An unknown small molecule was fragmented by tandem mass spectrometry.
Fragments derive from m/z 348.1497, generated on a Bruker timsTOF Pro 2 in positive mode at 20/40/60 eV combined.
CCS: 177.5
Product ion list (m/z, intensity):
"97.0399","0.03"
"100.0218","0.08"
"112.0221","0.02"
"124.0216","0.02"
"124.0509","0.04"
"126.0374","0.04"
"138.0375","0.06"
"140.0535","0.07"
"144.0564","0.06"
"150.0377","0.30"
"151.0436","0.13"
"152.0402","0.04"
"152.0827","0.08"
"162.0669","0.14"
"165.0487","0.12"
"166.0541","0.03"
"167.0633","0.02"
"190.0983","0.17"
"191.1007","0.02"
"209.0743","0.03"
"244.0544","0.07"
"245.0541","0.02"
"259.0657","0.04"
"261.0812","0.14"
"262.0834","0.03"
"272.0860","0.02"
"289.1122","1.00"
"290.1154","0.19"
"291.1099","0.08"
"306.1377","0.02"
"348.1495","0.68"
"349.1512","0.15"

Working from [M+H]+: M = 348.1497 - 1.0073 = 347.1424 Da.
formula_candidates=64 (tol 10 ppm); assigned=C16H21N5O2S; error=+2.4 ppm; rdbe=9
Main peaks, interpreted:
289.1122 C14H17N4OS+, loss of C2H5NO
261.0812 C12H13N4OS+, loss of C4H9NO
190.0983 C10H12N3O+, loss of C6H10N2OS
162.0669 C8H8N3O+, loss of C8H14N2OS
150.0377 C8H8NS+, loss of C8H14N4O2
The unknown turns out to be N-[1-(4-ethyl-3-oxo-3,4-dihydropyrazin-2-yl)-3-(4-methyl-1,3-thiazol-2-yl)pyrrolidin-3-yl]acetamide; its formula is C16H21N5O2S and its SMILES is CCn1ccnc(N2CCC(NC(C)=O)(c3nc(C)cs3)C2)c1=O.
